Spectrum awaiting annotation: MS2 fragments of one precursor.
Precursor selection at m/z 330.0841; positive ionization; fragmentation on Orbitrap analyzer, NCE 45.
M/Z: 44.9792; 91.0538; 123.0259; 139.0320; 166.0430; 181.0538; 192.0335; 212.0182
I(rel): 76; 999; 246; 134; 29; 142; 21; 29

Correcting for [M+H]+, the parent compound comes out at 330.0841 - 1.0073 = 329.0768 Da.
Neutral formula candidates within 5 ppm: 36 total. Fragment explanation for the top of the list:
C15H15N5S2 -0.2 ppm, 100%
C14H17ClFN3OS +1.0 ppm, 100%
C10H18F2N3O3PS -1.9 ppm, 100%
C12H16FN5OS2 -3.7 ppm, 100%
C12H22ClFNO2PS -4.0 ppm, 100%
Rather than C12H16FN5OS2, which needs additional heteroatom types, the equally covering C15H15N5S2 is selected (-0.2 ppm, RDBE 11).
Identify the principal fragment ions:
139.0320 C6H7N2S+, loss of C9H9N3S
123.0259 C7H7S+, loss of C8H9N5S
91.0538 C7H7+, loss of C8H9N5S2; benzyl/tropylium
44.9792 CHS+, loss of C14H15N5S
Structural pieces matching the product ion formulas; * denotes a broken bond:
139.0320 *c1cc(C)nc(SC)n1
123.0259 *SCc1ccccc1
91.0538 *Cc1ccccc1
Compound: n1c(C)cc(-n2cnc(SCc3ccccc3)n2)nc1SC; Formula: C15H15N5S2
